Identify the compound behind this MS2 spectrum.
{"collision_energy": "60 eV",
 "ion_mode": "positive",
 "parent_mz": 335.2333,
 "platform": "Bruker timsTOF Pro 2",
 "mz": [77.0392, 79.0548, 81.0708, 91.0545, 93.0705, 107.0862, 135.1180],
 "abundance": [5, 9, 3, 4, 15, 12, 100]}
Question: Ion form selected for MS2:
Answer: [M+H]+
Question: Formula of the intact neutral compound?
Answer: C19H30N2O3
Question: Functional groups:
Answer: carboxylic acid, amide, tertiary amine, piperazine
Question: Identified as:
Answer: 2-[4-(adamantane-1-carbonyl)piperazin-1-yl]butanoic acid
Question: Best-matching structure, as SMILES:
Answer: CCC(C(=O)O)N1CCN(C(=O)C23CC4CC(CC(C4)C2)C3)CC1
